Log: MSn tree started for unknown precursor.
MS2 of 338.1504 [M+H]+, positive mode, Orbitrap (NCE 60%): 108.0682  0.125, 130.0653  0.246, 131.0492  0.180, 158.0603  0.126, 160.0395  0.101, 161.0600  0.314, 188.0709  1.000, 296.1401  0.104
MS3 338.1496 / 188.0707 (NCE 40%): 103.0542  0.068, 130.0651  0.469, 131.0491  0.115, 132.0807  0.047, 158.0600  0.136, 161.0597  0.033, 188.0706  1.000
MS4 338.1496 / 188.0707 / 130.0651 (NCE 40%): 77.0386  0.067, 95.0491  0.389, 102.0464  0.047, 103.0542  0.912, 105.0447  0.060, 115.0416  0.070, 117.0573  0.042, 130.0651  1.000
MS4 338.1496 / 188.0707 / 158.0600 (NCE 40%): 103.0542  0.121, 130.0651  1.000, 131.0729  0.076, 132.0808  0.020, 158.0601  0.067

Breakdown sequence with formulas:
C19H20N3O3+, minus C8H10N2O gives C11H10NO2+, minus C2H2O2 gives C9H8N+
C19H20N3O3+, minus C8H10N2O gives C11H10NO2+, minus CH2O gives C10H8NO+
1. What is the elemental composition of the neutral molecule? C19H19N3O3
2. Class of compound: Organoheterocyclic compounds > Benzodiazepines
3. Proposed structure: CC(=O)N1N=C(c2ccc(N)cc2)c2cc3c(cc2CC1C)OCO3
4. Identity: Talampanel
